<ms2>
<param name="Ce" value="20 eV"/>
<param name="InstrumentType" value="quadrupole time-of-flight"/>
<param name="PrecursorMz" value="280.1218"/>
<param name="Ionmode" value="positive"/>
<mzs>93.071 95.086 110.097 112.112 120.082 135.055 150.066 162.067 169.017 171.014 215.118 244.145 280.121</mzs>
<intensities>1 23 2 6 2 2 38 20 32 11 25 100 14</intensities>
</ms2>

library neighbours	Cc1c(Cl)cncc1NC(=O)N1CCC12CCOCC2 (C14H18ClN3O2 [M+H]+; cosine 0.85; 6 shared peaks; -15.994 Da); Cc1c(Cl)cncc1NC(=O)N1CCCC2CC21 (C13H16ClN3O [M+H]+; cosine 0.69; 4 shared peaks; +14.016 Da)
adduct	[M+H]+
formula	C14H18ClN3O
rdbe	7
smiles	Cc1c(Cl)cncc1NC(=O)N1CC2CCCCC21
name	rac-(1R,6R)-N-(5-chloro-4-methylpyridin-3-yl)-7-azabicyclo[4.2.0]octane-7-carboxamide
